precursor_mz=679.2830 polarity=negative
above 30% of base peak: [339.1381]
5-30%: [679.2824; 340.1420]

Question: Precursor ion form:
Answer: [2M-H]-
Question: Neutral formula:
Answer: C16H24N2O4S
Question: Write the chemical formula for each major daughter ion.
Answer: 339.1381 C16H23N2O4S-
Question: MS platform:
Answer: Bruker timsTOF Pro 2
Question: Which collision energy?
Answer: 20 eV
Question: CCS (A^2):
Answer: 252.9
